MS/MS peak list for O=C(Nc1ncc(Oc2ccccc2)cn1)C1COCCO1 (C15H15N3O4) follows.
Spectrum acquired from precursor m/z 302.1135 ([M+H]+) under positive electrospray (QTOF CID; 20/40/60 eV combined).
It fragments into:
tall [> 30 %]	302.1139 [C15H16N3O4+], 188.0826 [C10H10N3O+]
medium [5–30 %]	274.1197 [C14H16N3O3+], 240.0776 [C13H10N3O2+], 230.0929 [C12H12N3O2+], 228.0777 [C12H10N3O2+], 212.0822 [C12H10N3O+], 87.0448 [C4H7O2+]
short [≤ 5 %]	200.0827 [C11H10N3O+], 171.0559 [C10H7N2O+], 146.0608, 95.0489 [C6H7O+]
